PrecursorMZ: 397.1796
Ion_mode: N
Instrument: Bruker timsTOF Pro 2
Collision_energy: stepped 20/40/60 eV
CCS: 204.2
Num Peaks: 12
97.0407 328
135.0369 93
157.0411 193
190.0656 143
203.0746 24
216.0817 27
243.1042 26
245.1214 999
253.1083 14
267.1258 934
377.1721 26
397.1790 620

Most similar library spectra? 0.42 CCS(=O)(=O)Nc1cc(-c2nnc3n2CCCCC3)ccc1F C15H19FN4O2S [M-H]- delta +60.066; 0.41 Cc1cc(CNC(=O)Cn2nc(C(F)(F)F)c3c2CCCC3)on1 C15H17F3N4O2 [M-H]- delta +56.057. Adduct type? [M-H]-. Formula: C20H23FN6O2. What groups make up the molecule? amide; benzene ring; aryl fluoride. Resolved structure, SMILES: Cc1noc(CCCC(=O)Nc2cc(-c3nnc4n3CCCCC4)ccc2F)n1.
